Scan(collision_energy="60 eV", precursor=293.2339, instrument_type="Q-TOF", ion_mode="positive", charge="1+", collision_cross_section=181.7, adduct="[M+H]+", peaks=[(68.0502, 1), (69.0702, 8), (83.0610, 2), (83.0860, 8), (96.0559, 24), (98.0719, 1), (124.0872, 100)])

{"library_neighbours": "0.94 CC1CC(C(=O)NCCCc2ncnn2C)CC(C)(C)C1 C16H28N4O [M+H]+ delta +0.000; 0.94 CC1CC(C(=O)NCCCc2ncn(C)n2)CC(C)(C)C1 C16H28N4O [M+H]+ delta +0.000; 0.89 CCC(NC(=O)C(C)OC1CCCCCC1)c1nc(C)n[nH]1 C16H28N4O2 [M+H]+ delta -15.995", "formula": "C16H28N4O", "precursor_ion": "C16H29N4O+", "fragments": "124.0872 C6H10N3+; 96.0559 C4H6N3+; 83.0860 C6H11+", "smiles": "Cc1nc(CCCNC(=O)C2CCC(C(C)C)CC2)n[nH]1"}
